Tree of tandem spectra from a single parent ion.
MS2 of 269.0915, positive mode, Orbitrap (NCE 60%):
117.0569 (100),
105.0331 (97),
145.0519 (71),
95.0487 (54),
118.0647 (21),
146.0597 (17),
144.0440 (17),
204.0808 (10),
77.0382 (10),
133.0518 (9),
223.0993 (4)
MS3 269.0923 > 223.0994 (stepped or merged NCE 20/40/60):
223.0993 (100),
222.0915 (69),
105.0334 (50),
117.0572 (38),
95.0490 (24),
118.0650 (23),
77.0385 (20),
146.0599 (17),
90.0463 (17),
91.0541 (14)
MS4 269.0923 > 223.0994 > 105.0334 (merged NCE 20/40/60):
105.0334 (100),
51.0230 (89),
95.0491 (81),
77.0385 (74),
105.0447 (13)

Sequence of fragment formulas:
C15H13N2O3+ -(NO2)-> C15H13NO+ -(C8H8N)-> C7H5O+
adduct: [M+H]+
formula: C15H12N2O3
smiles: O=C(C=CNc1cccc([N+](=O)[O-])c1)c1ccccc1
